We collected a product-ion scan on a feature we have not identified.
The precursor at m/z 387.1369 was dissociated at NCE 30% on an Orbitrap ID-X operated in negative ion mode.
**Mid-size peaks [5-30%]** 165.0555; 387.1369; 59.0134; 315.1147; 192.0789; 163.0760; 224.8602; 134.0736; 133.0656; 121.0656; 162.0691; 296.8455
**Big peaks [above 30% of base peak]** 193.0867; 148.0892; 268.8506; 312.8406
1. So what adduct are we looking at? [M-H]-
2. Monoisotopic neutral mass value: 388.1441
3. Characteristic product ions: 59.0134 = acetate or sugar cross-ring ion
4. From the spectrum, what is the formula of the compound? C22H25ClO4
5. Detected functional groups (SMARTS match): carboxylic acid, benzene ring, aryl chloride
6. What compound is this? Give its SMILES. Cc1c(CCC(=O)O)ccc(OCc2cc(Cl)cc3c2OC(C)(C)C3)c1C
